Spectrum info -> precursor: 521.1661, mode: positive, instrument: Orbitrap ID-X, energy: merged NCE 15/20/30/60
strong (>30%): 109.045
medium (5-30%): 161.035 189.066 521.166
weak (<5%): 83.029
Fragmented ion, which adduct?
[M+H]+
Formula:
C27H25FN4O4S
Any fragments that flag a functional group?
109.045 = fluorobenzyl
Based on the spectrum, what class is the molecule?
Benzoic acids and derivatives
Which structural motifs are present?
ester, thioether, benzene ring, pyrimidine, aryl fluoride
Proposed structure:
CCOC(=O)c1ccc(-n2cc(Cc3cnc(OCC)nc3)c(=O)nc2SCc2ccc(F)cc2)cc1
